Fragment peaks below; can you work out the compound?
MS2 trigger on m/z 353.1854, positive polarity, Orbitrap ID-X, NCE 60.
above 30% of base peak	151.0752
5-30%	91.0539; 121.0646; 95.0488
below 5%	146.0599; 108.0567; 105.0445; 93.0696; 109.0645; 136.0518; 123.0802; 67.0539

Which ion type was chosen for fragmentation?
[M+H]+
Empirical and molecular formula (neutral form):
C21H24N2O3
Putative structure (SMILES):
COc1cc(CN2CCCC(c3nc4ccccc4o3)C2)cc(OC)c1
